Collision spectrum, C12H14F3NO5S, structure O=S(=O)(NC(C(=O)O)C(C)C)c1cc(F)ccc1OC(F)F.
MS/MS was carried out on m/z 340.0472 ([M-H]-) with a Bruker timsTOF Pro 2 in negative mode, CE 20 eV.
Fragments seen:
"m/z (Th)","I(rel)","ion"
"340.048","100","C12H13F3NO5S-"
"290.051","6","C11H13FNO5S-"
"244.046","5",""
"239.995","43","C7H5F3NO3S-"
"224.984","38","C7H4F3O3S-"
"189.998","8","C6H5FNO3S-"
"161.022","15","C7H4F3O-"
"111.025","9","C6H4FO-"
CCS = 161.9
